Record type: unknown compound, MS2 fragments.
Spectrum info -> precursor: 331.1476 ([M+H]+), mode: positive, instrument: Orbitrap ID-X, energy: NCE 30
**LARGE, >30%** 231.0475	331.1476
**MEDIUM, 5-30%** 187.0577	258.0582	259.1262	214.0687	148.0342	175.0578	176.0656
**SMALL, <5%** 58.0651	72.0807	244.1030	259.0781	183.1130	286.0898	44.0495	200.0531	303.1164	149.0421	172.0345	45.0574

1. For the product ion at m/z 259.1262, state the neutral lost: C3H4O2
2. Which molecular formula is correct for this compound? C18H22N2O2S
3. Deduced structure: C(C)OC(=O)C(C#N)(CCN(C)C)c1csc2ccc(C)cc12
